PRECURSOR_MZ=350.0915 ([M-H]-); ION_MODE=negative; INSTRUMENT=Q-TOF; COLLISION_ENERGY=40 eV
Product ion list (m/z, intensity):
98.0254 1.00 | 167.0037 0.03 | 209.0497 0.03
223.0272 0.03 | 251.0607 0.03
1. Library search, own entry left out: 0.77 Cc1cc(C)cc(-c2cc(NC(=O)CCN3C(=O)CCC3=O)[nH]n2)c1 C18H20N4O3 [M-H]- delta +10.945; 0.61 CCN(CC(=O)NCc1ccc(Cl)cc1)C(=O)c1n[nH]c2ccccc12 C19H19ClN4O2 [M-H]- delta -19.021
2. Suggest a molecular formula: C16H18ClN3O4
3. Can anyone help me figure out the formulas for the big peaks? 223.0272 C10H8ClN2O2-, 98.0254 C4H4NO2-
4. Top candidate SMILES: CCC(=O)Nc1ccc(Cl)c(NC(=O)CCN2C(=O)CCC2=O)c1
5. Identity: N-(2-chloro-5-propanamidophenyl)-3-(2,5-dioxopyrrolidin-1-yl)propanamide
